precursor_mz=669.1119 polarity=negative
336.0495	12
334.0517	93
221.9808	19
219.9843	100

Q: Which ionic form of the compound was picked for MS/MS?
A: [2M-H]-
Q: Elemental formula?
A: C13H18ClNO5S
Q: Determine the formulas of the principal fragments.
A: 334.0517 C13H17ClNO5S-; 219.9843 C7H7ClNO3S-
Q: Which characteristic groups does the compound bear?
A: carboxylic acid, methoxy, sulfonamide, benzene ring, aryl chloride
Q: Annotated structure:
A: COc1cc(Cl)ccc1S(=O)(=O)NCC(C(=O)O)C(C)C
Q: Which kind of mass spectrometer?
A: Bruker timsTOF Pro 2
Q: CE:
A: 20/40/60 eV combined
Q: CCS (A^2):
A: 238.4
